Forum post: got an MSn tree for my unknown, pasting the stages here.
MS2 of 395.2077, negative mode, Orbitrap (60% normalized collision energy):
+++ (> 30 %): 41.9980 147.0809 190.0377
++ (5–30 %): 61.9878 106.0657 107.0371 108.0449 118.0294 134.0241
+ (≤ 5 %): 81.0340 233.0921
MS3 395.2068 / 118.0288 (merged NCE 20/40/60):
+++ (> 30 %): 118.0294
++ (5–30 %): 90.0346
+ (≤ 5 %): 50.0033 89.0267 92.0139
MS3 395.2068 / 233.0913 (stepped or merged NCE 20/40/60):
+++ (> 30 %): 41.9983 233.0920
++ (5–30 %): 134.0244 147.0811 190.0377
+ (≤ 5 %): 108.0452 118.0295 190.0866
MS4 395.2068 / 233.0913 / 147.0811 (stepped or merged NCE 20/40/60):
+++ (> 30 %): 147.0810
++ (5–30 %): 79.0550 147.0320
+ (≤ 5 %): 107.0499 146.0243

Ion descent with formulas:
C22H27N4O3-, minus C10H14N2 gives C12H13N2O3-
1. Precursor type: [M-H]-
2. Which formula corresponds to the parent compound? C22H28N4O3
3. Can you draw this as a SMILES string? CC(C)C(NC(=O)N1CCN(c2ccccc2)CC1)C(=O)Nc1ccc(O)cc1
